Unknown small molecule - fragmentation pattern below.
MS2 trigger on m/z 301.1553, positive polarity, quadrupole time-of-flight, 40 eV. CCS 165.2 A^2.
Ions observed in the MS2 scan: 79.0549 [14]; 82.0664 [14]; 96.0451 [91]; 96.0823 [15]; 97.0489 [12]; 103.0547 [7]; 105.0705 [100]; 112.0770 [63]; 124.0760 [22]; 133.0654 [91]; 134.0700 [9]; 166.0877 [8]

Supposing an [M+H]+ ion, M works out to 301.1553 - 1.0073 = 300.1480 Da.
Of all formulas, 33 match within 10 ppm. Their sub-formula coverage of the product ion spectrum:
C10H20N8OS -0.2 ppm, 75%
C14H21FN2O4 -1.7 ppm, 75%
C17H20N2O3 +2.1 ppm, 75%
Parsimony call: C17H20N2O3 (+2.1 ppm, RDBE 9) beats C10H20N8OS, which covers the fragments equally but needs more heteroatom kinds.
Breaking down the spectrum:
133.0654 C9H9O+, loss of C8H12N2O2
124.0760 C7H10NO+, loss of C10H11NO2
112.0770 C6H10NO+, loss of C11H11NO2
105.0705 C8H9+, loss of C9H12N2O3
96.0823 C6H10N+, loss of C11H11NO3
96.0451 C5H6NO+, loss of C12H15NO2
79.0549 C6H7+, loss of C11H14N2O3
Hit: N-[(3-ethyl-5-methyl-1,2-oxazol-4-yl)methyl]-3,4-dihydro-2H-1-benzopyran-3-carboxamide, C17H20N2O3, CCc1noc(C)c1CNC(=O)C1COc2ccccc2C1
